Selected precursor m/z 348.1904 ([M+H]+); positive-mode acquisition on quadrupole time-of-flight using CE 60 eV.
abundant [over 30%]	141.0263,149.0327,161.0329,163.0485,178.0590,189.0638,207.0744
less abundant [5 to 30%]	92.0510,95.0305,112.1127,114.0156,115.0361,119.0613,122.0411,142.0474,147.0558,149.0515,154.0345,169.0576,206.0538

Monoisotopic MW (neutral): 347.1821. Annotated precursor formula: C16H25F3N3O2+. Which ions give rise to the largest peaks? 178.0590 C6H7F3N3+, 163.0485 C6H6F3N2+, 141.0263 C6H3F2N2+. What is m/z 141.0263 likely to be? C6H3F2N2+. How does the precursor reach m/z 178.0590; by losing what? C10H18O2. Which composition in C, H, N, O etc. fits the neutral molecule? C16H24F3N3O2. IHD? 5. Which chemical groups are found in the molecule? amide; alcohol; piperidine; pyrazole; trifluoromethyl. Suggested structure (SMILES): CC1CCCC(C)N1C(=O)Cn1cc(CCCO)c(C(F)(F)F)n1.
